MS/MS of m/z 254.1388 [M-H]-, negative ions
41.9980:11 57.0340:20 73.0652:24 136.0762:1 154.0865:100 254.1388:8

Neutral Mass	255.1471
Formula	C13H21NO4
Fragments	73.0652 C4H9O-; 57.0340 C3H5O-; 41.9980 CNO-
Smiles	CC(C)(C)OC(=O)N1CC2CCCC2(C(=O)O)C1
Instrument	Orbitrap ID-X
Collision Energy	NCE 45%
